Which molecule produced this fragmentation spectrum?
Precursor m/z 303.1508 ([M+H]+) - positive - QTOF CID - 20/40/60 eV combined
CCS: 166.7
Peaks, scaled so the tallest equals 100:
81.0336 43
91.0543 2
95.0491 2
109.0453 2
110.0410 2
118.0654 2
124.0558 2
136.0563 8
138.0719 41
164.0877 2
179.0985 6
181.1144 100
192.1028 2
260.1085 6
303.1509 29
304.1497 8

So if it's [M+H]+, the molecule itself is 303.1508 - 1.0073 = 302.1435 Da.
Formula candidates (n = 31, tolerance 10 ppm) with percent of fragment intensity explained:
C17H19FN2O2 +1.5 ppm, 93%
C14H20F2N2O3 -2.2 ppm, 93%
C14H23FN2O2S -9.6 ppm, 93%
No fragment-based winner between C17H19FN2O2 and C14H20F2N2O3; C17H19FN2O2 is assigned (+1.5 ppm, RDBE 9).
Assign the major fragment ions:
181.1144 C10H14FN2+, loss of C7H6O2
179.0985 C10H12FN2+, loss of C7H8O2
138.0719 C8H9FN+, loss of C9H11NO2
136.0563 C8H7FN+, loss of C9H13NO2
81.0336 C5H5O+, loss of C12H15FN2O
Fragment-to-structure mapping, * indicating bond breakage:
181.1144 *N1CCN(c2ccc(F)cc2)CC1
179.0985 *N1CCN(c2ccc(F)cc2)CC1
81.0336 *Cc1ccco1
Note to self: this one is O=C(CCc1ccco1)N1CCN(c2ccc(F)cc2)CC1, C17H19FN2O2.
